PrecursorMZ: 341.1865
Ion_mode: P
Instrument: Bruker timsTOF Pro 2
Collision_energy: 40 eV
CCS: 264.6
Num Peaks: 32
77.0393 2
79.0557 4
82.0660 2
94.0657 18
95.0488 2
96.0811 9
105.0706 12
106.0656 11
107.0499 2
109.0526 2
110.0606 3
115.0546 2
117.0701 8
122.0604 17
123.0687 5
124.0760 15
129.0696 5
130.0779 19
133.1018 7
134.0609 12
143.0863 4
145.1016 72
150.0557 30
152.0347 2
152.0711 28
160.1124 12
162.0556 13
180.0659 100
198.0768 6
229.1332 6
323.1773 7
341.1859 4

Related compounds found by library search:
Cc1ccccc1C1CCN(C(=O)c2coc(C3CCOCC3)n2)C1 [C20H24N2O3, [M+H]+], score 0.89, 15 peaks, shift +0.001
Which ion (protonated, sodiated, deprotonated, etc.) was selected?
[M+H]+
Formula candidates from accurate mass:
C13H30ClN4O2P (-0.8 ppm), C20H24N2O3 (+1.6 ppm), C17H25F5O (-9.8 ppm); 42 CHNOPSFCl formulas within 10 ppm
What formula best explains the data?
C20H24N2O3
Total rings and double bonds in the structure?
10
Give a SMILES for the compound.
Cc1cc(C)c2c(c1)CCN(C(=O)c1coc(C3CCOCC3)n1)C2
So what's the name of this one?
6,8-dimethyl-2-[2-(oxan-4-yl)-1,3-oxazole-4-carbonyl]-1,2,3,4-tetrahydroisoquinoline
